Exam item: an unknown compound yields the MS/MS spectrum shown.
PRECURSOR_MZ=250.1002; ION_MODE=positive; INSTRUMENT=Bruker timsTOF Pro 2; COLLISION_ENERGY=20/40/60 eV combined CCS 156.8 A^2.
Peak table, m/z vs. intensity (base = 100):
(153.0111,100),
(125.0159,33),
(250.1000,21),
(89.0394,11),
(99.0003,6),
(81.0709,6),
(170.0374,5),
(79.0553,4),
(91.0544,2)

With [M+H-H2O]+ as the ion type, we get M = 250.1002 + 17.0033 = 267.1035.
formula_candidates=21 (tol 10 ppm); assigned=C14H18ClNO2; error=+3.3 ppm; rdbe=6
Diagnostic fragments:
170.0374 C8H9ClNO+, loss of C6H8
153.0111 C8H6ClO+, loss of C6H11N
125.0159 C7H6Cl+, loss of C7H11NO; chlorobenzyl
89.0394 C7H5+, loss of C7H12ClNO
81.0709 C6H9+, loss of C8H8ClNO
79.0553 C6H7+, loss of C8H10ClNO
Annotation: Cc1cccc(C(=O)NCC2(O)CCCC2)c1Cl, C14H18ClNO2
